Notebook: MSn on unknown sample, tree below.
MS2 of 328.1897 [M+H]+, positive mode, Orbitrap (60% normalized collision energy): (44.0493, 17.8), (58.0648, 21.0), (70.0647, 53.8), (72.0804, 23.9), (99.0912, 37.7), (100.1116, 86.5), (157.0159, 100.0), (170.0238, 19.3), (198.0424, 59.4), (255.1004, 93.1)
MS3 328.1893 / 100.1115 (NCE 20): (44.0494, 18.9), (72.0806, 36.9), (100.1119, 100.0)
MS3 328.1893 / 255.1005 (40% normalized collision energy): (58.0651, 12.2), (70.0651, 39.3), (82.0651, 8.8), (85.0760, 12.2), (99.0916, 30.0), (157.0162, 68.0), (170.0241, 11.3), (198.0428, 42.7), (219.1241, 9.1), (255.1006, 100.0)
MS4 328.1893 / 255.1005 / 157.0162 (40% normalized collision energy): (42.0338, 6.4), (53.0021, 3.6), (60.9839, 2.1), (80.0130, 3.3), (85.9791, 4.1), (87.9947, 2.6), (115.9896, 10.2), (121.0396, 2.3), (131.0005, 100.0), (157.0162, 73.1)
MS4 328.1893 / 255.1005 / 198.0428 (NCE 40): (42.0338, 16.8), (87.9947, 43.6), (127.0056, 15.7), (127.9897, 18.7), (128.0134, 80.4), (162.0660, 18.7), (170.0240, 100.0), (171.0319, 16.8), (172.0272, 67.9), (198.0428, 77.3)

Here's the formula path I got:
C15H27ClN5O+, minus C9H13ClN4O gives C6H14N+
C15H27ClN5O+, minus C4H11N gives C11H16ClN4O+, minus C5H10N2 gives C6H6ClN2O+
C15H27ClN5O+, minus C4H11N gives C11H16ClN4O+, minus C3H7N gives C8H9ClN3O+
1. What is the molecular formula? C15H26ClN5O
2. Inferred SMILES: CCN(CC)CCn1ncc(N2CCN(C)CC2)c(Cl)c1=O
